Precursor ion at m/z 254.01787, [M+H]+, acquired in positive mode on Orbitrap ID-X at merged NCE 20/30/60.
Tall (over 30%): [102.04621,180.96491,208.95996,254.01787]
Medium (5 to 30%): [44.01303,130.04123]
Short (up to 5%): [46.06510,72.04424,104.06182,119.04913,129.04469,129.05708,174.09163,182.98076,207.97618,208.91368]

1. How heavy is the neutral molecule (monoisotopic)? 253.0102
2. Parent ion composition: C11H13BrNO+
3. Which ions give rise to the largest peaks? 208.95996 C9H6BrO+; 180.96491 C8H6Br+; 102.04621 C8H6+
4. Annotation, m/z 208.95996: C9H6BrO+
5. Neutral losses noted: C2H7N (dimethylamine or ethylamine) to 208.95996
6. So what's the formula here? C11H12BrNO
7. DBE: 6
8. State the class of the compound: Cinnamic acids and derivatives / Cinnamic acid amides
9. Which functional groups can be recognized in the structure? amide; benzene ring; aryl bromide
10. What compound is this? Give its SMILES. C(=CC(=O)NCC)c1cccc(Br)c1
11. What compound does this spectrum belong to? Cinromide
